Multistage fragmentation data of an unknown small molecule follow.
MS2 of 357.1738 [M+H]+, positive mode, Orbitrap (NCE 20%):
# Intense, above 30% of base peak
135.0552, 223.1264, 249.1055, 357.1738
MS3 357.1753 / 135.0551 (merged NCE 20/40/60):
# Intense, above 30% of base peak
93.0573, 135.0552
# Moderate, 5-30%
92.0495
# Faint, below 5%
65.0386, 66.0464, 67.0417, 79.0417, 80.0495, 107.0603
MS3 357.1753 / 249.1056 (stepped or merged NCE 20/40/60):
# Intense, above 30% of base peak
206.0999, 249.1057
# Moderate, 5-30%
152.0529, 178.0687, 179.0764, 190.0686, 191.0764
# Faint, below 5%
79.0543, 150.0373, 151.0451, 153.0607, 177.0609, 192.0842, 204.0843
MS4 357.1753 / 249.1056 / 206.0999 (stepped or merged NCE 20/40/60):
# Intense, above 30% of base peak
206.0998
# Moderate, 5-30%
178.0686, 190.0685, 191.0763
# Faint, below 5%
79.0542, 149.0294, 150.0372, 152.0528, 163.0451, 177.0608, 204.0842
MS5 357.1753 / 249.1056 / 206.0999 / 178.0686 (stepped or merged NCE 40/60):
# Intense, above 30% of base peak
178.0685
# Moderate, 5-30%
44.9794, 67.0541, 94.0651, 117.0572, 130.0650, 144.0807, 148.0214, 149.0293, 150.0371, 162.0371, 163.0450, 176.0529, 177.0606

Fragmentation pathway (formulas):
C19H25N4OS+, minus C12H18N2S gives C7H7N2O+
C19H25N4OS+, minus C6H8N2 gives C13H17N2OS+, minus CHNO gives C12H16NS+, minus C2H4 gives C10H12NS+
formula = C19H24N4OS
smiles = O=C(NCc1ccncc1)N1CCC(c2nc3c(s2)CCCC3)CC1
